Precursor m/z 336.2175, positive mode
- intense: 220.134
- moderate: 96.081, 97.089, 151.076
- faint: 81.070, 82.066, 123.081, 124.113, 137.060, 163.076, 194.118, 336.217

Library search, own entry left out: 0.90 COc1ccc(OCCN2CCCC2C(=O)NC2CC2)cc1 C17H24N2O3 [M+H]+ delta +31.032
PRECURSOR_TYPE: [M+H]+
Anyone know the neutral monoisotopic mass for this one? 335.2097
Neutral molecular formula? C19H29NO4
Parent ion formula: C19H30NO4+
Which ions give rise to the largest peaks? 220.134 C13H18NO2+; 151.076 C9H11O2+; 137.060 C8H9O2+; 97.089 C6H11N+; 96.081 C6H10N+
Compound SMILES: COc1cccc(OCCN2CCCC2C2COCCC2(C)O)c1
Which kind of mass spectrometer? Bruker timsTOF Pro 2
Which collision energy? 40 eV
Collision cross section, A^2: 180.5
